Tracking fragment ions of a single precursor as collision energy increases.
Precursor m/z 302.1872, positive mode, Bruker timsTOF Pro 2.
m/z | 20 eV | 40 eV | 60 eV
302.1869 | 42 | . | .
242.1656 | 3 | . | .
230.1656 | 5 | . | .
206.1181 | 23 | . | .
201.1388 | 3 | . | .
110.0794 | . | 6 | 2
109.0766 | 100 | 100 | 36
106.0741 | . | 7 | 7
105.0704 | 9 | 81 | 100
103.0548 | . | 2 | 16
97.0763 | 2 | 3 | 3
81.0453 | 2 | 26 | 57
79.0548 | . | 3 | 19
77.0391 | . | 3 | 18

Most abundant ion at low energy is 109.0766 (C6H9N2+); at high energy it is 105.0704 (C8H9+).
Q: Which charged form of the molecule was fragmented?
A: [M+H]+
Q: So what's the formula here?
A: C17H23N3O2
Q: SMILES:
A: CCn1ccnc1CN(CCC(=O)O)Cc1cccc(C)c1
Q: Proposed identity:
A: 3-{[(1-ethyl-1H-imidazol-2-yl)methyl][(3-methylphenyl)methyl]amino}propanoic acid
